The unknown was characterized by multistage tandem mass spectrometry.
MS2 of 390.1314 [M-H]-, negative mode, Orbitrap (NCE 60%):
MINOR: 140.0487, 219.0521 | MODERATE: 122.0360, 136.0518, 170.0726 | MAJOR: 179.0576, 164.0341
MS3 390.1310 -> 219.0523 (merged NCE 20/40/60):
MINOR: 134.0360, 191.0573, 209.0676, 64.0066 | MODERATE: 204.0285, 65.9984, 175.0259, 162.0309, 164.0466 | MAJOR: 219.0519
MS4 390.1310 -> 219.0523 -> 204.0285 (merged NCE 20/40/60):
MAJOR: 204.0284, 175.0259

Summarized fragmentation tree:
C19H16N7O3- -(C10H9N3)-> C9H7N4O3- -(CH3)-> C8H4N4O3-
{"formula": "C19H17N7O3", "smiles": "Cn1c(=O)c2c(ncn2CC(=O)Nc2ccc(-c3ccccc3)nn2)n(C)c1=O"}
